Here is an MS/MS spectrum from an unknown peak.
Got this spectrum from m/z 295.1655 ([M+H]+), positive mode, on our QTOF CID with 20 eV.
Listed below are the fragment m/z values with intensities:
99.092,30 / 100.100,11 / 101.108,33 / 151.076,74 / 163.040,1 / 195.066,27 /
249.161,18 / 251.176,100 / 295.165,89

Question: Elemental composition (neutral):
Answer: C15H22N2O4
Question: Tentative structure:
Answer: O=C(O)C(c1cc(OC)cc(OC)c1)N1CCN(C)CC1
